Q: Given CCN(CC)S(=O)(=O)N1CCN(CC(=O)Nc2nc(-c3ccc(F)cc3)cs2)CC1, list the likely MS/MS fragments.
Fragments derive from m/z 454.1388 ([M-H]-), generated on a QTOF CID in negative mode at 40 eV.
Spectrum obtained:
454.1389:100[C19H25FN5O3S2-] 193.0241:96[C9H6FN2S-] 303.0732:96[C14H12FN4OS-] 192.0165:66 302.1295:17 262.0461:12[C12H9FN3OS-] 260.0298:10[C12H7FN3OS-] 317.0883:7[C15H14FN4OS-] 301.0936:6
CCS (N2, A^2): 200.8
